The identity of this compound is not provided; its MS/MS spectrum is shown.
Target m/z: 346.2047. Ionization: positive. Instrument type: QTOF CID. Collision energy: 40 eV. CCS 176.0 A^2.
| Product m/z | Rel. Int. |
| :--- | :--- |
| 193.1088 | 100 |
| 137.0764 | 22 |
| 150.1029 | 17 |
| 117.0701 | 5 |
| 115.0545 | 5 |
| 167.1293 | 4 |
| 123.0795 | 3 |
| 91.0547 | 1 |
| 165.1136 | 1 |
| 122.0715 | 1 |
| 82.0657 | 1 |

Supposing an [M+H]+ ion, M works out to 346.2047 - 1.0073 = 345.1974 Da.
Elemental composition C18H24FN5O (+2.7 ppm, RDBE 9), picked from 26 formulas within 10 ppm.
Proposed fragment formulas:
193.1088 C9H13N4O+, loss of C9H12FN
150.1029 C8H12N3+, loss of C10H13FN2O
137.0764 C9H10F+, loss of C9H15N5O
117.0701 C9H9+, loss of C9H16FN5O
115.0545 C9H7+, loss of C9H18FN5O
The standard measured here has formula C18H24FN5O and structure Cc1ccc(C(C)NC(=O)N2CCC(c3nncn3C)CC2)cc1F.
